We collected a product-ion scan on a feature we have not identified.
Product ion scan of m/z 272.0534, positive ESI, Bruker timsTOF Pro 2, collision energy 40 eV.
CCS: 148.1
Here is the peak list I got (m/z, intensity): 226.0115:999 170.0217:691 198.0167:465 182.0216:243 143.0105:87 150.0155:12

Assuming [M+H]+, subtracting the adduct gives 272.0534 - 1.0073 = 271.0461 Da for the neutral.
Mass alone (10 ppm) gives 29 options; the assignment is C12H8F3NO3, error +1.8 ppm, RDBE 8.
Taking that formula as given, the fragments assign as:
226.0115 C10H3F3NO2+, loss of ethanol (C2H6O)
198.0167 C9H3F3NO+, loss of C3H6O2
182.0216 C9H3F3N+, loss of C3H6O3
170.0217 C8H3F3N+, loss of C4H6O3
So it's CCOC(=O)c1c[nH]c2c(F)c(F)c(F)cc2c1=O, which fits C12H8F3NO3.
